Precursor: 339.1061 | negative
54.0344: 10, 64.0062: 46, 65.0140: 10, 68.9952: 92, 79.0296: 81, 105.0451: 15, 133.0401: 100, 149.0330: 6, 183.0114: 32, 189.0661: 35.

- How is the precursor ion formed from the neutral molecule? [M-H]-
- What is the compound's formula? C15H15F3N4O2
- Identify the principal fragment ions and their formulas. 189.0661 C10H9N2O2-, 133.0401 C7H5N2O-, 105.0451 C6H5N2-, 79.0296 C4H3N2-, 68.9952 CF3-
- Elucidated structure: CCC(=O)Nc1ccc(NC(=O)c2cc(C(F)(F)F)nn2C)cc1
- Which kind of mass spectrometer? Orbitrap ID-X
- Which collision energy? NCE 60
